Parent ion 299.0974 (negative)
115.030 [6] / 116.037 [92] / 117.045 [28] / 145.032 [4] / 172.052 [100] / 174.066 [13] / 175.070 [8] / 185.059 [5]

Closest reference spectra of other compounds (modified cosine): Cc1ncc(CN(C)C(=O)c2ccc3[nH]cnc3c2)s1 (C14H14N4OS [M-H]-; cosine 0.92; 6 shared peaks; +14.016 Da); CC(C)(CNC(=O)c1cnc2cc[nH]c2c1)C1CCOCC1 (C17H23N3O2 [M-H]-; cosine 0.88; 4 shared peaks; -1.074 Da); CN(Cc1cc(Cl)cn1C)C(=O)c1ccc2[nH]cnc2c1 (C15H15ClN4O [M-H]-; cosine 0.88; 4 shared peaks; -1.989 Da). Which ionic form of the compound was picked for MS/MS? [M-H]-. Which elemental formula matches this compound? C15H16N4OS. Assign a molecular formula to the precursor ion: C15H15N4OS-. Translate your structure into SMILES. CCc1ncc(CN(C)C(=O)c2ccc3[nH]cnc3c2)s1. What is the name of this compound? N-[(2-ethyl-1,3-thiazol-5-yl)methyl]-N-methyl-1H-1,3-benzodiazole-5-carboxamide. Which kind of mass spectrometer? Bruker timsTOF Pro 2. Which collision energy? 40 eV. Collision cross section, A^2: 185.6.
